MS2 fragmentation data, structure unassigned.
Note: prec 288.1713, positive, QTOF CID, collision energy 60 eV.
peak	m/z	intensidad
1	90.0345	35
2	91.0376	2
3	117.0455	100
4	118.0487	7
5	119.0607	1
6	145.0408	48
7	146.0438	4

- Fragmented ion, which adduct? [M+H]+
- So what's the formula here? C16H21N3O2
- Tentative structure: CC1CCC(O)(CNC(=O)c2cc3cccnc3[nH]2)CC1
- Structure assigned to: N-[(1-hydroxy-4-methylcyclohexyl)methyl]-1H-pyrrolo[2,3-b]pyridine-2-carboxamide
